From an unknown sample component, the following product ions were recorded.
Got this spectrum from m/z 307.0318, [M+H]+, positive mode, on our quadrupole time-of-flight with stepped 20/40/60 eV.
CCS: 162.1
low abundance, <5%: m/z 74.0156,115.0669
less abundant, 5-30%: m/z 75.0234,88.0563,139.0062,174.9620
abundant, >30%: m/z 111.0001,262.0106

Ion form [M+H]+; neutral M computed as 307.0318 - 1.0073 = 306.0245.
Taking C11H12ClFN2O3S from the 84 candidates at 10 ppm (+1.3 ppm error, RDBE 6).
Fragments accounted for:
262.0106 C10H10ClFNO2S+, loss of formamide (or NH3 + CO) (CH3NO)
174.9620 C6H4ClO2S+, loss of C5H9FN2O
111.0001 C6H4Cl+, loss of C5H9FN2O3S
88.0563 C4H7FN+, loss of C7H6ClNO3S
75.0234 C6H3+, loss of C5H10ClFN2O3S
Substructure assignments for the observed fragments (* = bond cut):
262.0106 *C1CC(F)CN1S(=O)(=O)c1cccc(Cl)c1
174.9620 *S(=O)(=O)c1cccc(Cl)c1
111.0001 *c1cccc(Cl)c1
88.0563 *C1CC(F)CN1*
Taken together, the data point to c1(Cl)cccc(S(=O)(=O)N2CC(F)CC2C(N)=O)c1 (C11H12ClFN2O3S).
